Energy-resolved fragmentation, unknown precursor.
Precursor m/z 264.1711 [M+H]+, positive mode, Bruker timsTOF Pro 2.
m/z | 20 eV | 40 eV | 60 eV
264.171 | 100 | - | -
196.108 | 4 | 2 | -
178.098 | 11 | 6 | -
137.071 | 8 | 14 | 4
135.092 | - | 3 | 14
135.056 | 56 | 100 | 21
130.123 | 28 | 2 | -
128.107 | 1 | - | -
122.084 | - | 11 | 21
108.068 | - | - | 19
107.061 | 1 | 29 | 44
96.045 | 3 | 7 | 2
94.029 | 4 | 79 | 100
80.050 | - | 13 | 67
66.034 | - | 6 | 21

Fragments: 178.098 C9H12N3O+, 137.071 C7H9N2O+, 135.056 C7H7N2O+, 130.123 C7H16NO+, 108.068 C6H8N2+, 107.061 C6H7N2+, 80.050 C5H6N+, 66.034 C4H4N+
Formula: C14H21N3O2
Smiles: CCC1(C)COCCN1C(=O)c1cnc(C)nc1C
